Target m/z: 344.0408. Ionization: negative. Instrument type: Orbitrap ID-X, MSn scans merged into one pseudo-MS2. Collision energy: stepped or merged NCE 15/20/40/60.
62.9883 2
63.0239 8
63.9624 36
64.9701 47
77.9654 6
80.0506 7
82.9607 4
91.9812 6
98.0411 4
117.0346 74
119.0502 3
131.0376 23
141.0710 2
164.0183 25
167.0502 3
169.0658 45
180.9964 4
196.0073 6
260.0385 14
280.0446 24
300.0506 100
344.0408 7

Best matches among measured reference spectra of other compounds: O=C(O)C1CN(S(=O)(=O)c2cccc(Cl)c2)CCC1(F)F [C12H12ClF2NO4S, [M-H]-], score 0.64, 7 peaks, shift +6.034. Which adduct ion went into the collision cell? [M-H]-. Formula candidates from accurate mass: C10H18ClFN3O3PS (+0.5 ppm), C14H13F2NO5S (-0.5 ppm), C14H11ClF3N3O2 (-3.2 ppm), C12H19Cl2FNO3P (+5.0 ppm); 55 CHNOPSFCl formulas within 5 ppm. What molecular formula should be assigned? C14H13F2NO5S. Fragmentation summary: 300.0506 C13H12F2NO3S-, 164.0183 C5H7FNO2S-, 117.0346 C8H5O-, 64.9701 HO2S-, 63.9624 O2S-. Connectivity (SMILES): O=C(O)C1CN(S(=O)(=O)c2cc3ccccc3o2)CCC1(F)F.
